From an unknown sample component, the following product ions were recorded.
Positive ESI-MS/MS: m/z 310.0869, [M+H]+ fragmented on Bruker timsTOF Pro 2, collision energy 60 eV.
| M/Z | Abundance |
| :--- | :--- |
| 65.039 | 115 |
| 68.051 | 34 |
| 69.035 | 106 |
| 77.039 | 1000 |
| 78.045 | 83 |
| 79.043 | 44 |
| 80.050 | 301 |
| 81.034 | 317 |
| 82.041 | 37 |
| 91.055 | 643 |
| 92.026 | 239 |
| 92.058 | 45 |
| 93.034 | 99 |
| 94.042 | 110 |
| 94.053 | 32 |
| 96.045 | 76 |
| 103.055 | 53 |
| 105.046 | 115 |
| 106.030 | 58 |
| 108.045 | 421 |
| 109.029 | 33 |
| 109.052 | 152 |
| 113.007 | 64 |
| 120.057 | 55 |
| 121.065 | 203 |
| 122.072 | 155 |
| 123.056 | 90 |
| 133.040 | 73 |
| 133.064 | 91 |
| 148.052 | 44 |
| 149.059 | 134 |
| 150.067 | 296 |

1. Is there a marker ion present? 77.039 = phenyl
2. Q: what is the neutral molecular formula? C13H15N3O4S
3. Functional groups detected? aniline nitrogen; sulfonamide; benzene ring
4. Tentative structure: CCOc1cccc(S(=O)(=O)Nc2noc(C3CC3)n2)c1
5. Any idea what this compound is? N-(5-cyclopropyl-1,2,4-oxadiazol-3-yl)-3-ethoxybenzene-1-sulfonamide
